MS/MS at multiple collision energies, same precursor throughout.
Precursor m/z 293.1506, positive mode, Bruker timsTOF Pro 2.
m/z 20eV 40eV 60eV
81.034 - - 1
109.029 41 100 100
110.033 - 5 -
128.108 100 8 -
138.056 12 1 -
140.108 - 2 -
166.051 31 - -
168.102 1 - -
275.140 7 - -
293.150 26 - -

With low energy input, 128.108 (C7H14NO+) is the prominent product ion; with high energy input, 109.029 (C6H5O2+) is.
1. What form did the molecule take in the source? [M+H]+
2. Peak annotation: 166.051 C8H8NO3+; 138.056 C7H8NO2+; 128.108 C7H14NO+; 109.029 C6H5O2+
3. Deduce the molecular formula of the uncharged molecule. C15H20N2O4
4. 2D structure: c1(C(=O)NCC(=O)N2CC3(CCOCC3)C2)ccoc1C
